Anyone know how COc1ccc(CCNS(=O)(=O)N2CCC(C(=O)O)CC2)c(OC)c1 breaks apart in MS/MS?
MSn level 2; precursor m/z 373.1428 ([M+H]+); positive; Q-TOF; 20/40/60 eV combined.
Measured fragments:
# dominant (over 30%)
165.0921
# intermediate (5 to 30%)
79.0549 103.0559 105.0702 150.0679 151.0778
# minor (up to 5%)
84.0823 121.0659 135.0431 148.0781
CCS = 260.5
